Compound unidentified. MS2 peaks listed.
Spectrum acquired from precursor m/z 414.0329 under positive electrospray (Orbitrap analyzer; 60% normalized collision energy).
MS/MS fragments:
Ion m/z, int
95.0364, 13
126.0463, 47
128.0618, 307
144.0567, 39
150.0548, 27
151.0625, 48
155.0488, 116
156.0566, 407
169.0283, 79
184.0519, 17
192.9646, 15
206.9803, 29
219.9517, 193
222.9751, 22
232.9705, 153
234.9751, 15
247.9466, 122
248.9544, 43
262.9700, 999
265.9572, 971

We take [M+H]+, so the intact neutral weighs 414.0329 - 1.0073 = 413.0256 Da.
Allowing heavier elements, C20H16BrNO4 fits at -1.6 ppm (RDBE 13).
Diagnostic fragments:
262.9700 C12H8BrO2+, loss of C8H9NO2
247.9466 C11H5BrO2+, loss of C9H12NO2
219.9517 C10H5BrO+, loss of C10H12NO3
156.0566 C11H8O+, loss of C9H9BrNO3
128.0618 C10H8+, loss of C10H9BrNO4
The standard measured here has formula C20H16BrNO4 and structure COc1c(C(=O)Nc2ccc3c(c2)OCCO3)cc2ccccc2c1Br.
